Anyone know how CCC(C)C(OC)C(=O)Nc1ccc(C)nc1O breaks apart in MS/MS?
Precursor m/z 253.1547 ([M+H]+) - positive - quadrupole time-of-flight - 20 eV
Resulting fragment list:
125.0714:100[C6H9N2O+] 193.1340:67[C11H17N2O+] 101.0967:42[C6H13O+] 135.0557:7[C7H7N2O+] 69.0709:5[C5H9+] 253.1548:3[C13H21N2O3+] 124.0637:3[C6H8N2O+] 151.0508:2[C7H7N2O2+]
CCS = 160.3
